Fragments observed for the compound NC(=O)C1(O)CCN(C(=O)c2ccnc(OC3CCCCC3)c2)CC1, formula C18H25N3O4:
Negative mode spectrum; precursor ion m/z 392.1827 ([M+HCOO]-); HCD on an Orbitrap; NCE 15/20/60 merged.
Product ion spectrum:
41.9981 (18, CNO-), 44.9977 (26), 94.0291 (2), 219.1132 (10, C12H15N2O2-), 346.1773 (100, C18H24N3O4-)
